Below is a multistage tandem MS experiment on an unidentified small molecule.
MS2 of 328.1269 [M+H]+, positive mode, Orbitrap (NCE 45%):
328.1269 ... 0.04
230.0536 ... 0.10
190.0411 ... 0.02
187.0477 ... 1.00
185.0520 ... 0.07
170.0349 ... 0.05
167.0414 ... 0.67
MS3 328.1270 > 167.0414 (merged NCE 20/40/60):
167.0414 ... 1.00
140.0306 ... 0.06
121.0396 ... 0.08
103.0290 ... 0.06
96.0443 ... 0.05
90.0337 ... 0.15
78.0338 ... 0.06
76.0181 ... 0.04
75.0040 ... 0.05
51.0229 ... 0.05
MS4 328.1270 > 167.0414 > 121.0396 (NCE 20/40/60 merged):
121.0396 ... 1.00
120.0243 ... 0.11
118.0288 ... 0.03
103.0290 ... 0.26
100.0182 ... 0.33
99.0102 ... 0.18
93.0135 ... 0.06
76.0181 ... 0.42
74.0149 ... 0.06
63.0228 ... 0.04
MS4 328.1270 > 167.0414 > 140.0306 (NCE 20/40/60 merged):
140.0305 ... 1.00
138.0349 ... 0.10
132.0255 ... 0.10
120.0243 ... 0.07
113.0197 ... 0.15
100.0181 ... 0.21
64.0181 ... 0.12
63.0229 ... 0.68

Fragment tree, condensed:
C15H17F3N3O2+ -(C7H12FNO2)-> C8H5F2N2+ -(CHN)-> C7H4F2N+
- Candidate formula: C15H16F3N3O2
- Name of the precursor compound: N-[(1r,4r)-4-hydroxycyclohexyl]-2-(trifluoromethyl)imidazo[1,2-a]pyridine-3-carboxamide
- Assigned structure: O=C(NC1CCC(O)CC1)c1c(C(F)(F)F)nc2ccccn12
